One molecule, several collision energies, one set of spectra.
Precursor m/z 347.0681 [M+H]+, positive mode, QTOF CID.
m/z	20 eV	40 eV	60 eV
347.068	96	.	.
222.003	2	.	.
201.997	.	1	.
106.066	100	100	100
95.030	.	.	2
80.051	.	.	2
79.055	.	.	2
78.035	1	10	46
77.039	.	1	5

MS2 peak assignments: 106.066 C7H8N+. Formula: C14H13F3N2O3S. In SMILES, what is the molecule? CC(NS(=O)(=O)c1ccccc1OC(F)(F)F)c1ccccn1.
